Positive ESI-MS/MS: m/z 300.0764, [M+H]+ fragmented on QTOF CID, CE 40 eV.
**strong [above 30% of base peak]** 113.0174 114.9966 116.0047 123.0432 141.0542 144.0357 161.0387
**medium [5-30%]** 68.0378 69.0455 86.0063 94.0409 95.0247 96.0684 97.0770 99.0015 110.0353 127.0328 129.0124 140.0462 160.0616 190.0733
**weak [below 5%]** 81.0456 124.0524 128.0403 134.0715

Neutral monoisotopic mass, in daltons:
299.0688
Key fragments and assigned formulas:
161.0387 C5H9N2O2S+, 114.9966 C3H3N2OS+, 113.0174 C4H5N2S+, 99.0015 C3H3N2S+, 97.0770 C5H9N2+
Composition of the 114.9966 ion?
C3H3N2OS+
Deduce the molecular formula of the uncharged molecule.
C10H13N5O4S
Which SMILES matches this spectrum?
C(=O)(O)c1c(NS(=O)(=O)c2ccnn2CC)cnn1C
